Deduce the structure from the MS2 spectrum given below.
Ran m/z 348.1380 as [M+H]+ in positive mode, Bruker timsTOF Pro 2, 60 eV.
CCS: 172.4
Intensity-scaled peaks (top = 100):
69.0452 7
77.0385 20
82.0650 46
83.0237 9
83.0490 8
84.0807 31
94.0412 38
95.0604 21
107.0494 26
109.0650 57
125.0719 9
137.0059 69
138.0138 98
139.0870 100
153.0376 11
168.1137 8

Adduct [M+H]+ -> M = 348.1380 - 1.0073 = 347.1307 Da
Elemental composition C17H21N3O3S (+1.0 ppm, RDBE 9), picked from 70 formulas within 10 ppm.
The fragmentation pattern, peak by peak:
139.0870 C7H11N2O+, loss of C10H11NO2S
137.0059 C7H5OS+, loss of C10H17N3O2
109.0650 C7H9O+, loss of C10H13N3O2S
107.0494 C7H7O+, loss of C10H15N3O2S
94.0412 C4H4N3+, loss of C13H18O3S
84.0807 C5H10N+, loss of C12H12N2O3S; tetrahydropyridinium (piperidine type)
82.0650 C5H8N+, loss of C12H14N2O3S
Pretty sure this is COc1cccc(SCC(=O)N2CCCC(c3nc(C)no3)C2)c1 - formula checks out as C17H21N3O3S.
